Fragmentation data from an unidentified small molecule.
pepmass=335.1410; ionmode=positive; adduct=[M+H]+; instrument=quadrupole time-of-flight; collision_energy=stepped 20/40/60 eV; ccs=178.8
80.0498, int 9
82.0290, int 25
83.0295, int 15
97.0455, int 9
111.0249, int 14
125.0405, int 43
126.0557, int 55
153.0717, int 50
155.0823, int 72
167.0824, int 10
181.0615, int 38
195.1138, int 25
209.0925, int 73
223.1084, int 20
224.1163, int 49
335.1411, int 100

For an [M+H]+ ion, the uncharged species has mass 335.1410 - 1.0073 = 334.1337 Da.
66 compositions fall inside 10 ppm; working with C17H19FN2O4 (+2.5 ppm; RDBE 9).
Product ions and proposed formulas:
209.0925 C10H13N2O3+, loss of C7H7FO
153.0717 C9H10FO+, loss of C8H10N2O3
125.0405 C7H6FO+, loss of C10H14N2O3
111.0249 C6H4FO+, loss of C11H16N2O3
97.0455 C6H6F+, loss of C11H14N2O4
83.0295 C5H4F+, loss of C12H16N2O4
82.0290 C4H4NO+, loss of C13H16FNO3
80.0498 C5H6N+, loss of C12H14FNO4
Bond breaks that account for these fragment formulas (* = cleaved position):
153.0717 *C(CC)Oc1ccccc1F
125.0405 *C(*)Oc1ccccc1F
111.0249 *Oc1ccccc1F
97.0455 *c1ccccc1F
Structure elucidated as CCC(Oc1ccccc1F)C(=O)N1CC(c2cc(CO)on2)C1; its formula is C17H19FN2O4.
